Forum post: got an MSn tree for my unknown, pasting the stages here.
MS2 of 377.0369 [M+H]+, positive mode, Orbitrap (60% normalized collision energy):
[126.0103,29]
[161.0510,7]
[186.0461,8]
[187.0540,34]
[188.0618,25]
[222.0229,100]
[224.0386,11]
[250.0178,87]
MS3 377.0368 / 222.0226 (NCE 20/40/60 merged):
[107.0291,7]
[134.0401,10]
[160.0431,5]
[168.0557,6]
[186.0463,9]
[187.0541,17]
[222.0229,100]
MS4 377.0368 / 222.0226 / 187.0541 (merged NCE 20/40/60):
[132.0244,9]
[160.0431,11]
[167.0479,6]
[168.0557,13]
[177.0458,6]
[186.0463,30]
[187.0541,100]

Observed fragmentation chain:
C17H12Cl2FN4O+, minus C7H6ClNO gives C10H6ClFN3+, minus Cl gives C10H6FN3+
{"formula": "C17H11Cl2FN4O", "smiles": "c1(Cl)ncc(F)c(Nc2ccc(C(=O)Nc3ccccc3Cl)cc2)n1"}
